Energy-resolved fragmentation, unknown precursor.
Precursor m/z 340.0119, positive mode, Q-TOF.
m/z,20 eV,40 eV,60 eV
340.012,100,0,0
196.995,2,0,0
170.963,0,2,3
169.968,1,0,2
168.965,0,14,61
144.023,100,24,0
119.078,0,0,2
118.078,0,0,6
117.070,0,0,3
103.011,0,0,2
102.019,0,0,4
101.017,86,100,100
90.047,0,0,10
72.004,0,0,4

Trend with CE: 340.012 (C13H15BrN3OS+) dominant early, 101.017 (C3H5N2S+) dominant late.
- What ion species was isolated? [M+H]+
- Identify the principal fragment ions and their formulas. 144.023 C4H6N3OS+, 101.017 C3H5N2S+
- What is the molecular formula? C13H14BrN3OS
- Assigned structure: Cc1nnsc1C(=O)NC(C)(C)c1ccccc1Br
